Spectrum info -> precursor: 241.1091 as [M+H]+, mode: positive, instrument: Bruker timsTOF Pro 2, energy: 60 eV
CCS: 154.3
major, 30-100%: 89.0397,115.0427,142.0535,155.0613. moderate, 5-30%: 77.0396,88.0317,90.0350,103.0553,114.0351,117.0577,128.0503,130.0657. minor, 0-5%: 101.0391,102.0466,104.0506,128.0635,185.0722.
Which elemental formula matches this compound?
C13H12N4O
Canonical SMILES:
c1c(-c2nc(C)no2)nn(-c2ccccc2)c1C
